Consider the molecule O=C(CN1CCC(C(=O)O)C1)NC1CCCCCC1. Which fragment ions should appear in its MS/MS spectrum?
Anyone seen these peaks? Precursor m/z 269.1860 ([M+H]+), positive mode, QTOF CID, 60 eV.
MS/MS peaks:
[70.066]=3 (C4H8N+)
[80.050]=3 (C5H6N+)
[81.034]=2 (C5H5O+)
[82.065]=12 (C5H8N+)
[83.050]=7 (C5H7O+)
[84.081]=2 (C5H10N+)
[98.060]=3 (C5H8NO+)
[110.060]=17 (C6H8NO+)
[128.071]=100 (C6H10NO2+)
